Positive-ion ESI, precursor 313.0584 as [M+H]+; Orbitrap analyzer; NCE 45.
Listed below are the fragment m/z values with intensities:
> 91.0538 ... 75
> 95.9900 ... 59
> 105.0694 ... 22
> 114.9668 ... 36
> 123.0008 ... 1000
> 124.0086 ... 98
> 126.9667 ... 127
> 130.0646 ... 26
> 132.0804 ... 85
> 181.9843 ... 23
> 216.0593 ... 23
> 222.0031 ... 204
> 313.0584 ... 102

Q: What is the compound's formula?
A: C15H12N4S2
Q: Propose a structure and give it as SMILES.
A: c1ccc(CCc2nnc3sc(-c4cccs4)nn23)cc1
